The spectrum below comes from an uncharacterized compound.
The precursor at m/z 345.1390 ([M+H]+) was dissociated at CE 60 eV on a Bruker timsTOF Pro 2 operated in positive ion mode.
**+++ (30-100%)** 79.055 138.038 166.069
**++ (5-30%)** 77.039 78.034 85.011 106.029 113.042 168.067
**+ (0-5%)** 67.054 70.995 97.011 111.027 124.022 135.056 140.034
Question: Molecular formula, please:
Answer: C17H20N4O2S
Question: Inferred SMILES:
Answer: CC(NC(=O)CNC(=O)c1ccccn1)c1nc2c(s1)CCCC2
Question: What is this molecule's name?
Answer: 2-[(pyridin-2-yl)formamido]-N-[1-(4,5,6,7-tetrahydro-1,3-benzothiazol-2-yl)ethyl]acetamide
